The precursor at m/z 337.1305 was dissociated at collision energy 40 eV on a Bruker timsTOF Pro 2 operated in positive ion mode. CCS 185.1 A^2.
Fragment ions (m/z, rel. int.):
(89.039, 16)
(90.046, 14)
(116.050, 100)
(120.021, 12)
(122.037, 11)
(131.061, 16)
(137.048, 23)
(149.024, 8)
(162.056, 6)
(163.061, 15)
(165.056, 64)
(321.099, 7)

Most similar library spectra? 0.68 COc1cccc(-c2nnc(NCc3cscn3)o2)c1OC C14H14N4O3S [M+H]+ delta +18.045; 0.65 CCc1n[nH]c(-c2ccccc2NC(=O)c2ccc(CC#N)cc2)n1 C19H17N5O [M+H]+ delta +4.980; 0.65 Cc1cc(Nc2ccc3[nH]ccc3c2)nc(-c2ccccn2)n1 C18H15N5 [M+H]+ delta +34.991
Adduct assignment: [M+H]+
Q: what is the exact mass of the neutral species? 336.1222
Identify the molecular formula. C18H16N4O3
Connectivity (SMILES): COc1cccc(-c2nnc(NCc3cccc(C#N)c3)o2)c1OC
